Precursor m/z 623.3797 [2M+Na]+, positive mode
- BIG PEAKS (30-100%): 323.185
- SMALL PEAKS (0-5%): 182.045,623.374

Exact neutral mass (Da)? 300.1950. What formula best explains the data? C17H24N4O. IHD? 8. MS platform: Bruker timsTOF Pro 2. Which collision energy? stepped 20/40/60 eV. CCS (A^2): 256.1.
